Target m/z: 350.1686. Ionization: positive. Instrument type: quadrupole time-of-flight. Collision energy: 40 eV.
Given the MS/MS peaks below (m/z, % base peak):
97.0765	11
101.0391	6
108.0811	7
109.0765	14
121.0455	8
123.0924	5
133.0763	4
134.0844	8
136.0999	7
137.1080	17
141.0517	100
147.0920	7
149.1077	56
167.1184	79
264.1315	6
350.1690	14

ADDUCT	[M+H]+
FORMULA	C18H21F2N3O2
GROUPS	amide; benzene ring; pyrazole; aryl fluoride
SMILES	Cc1c(C2OCCC2C(=O)NCCc2ccc(F)c(F)c2)cnn1C
NAME	(2S,3S)-N-[2-(3,4-difluorophenyl)ethyl]-2-(1,5-dimethyl-1H-pyrazol-4-yl)oxolane-3-carboxamide
